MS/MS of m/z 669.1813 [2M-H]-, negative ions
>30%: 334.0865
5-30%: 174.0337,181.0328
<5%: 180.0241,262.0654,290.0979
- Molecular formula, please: C15H17N3O4S
- MS2 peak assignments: 334.0865 C15H16N3O4S-, 181.0328 C9H9O2S-, 174.0337 C5H8N3O2S-
- Identity: 7-[(1-ethyl-1H-pyrazol-4-yl)sulfamoyl]-2,3-dihydro-1H-indene-5-carboxylic acid
- Identify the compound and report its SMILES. O=C(O)c1cc2c(c(S(=O)(=O)Nc3cnn(CC)c3)c1)CCC2
- Instrument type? Bruker timsTOF Pro 2
- Which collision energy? 40 eV
- Collision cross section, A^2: 240.2
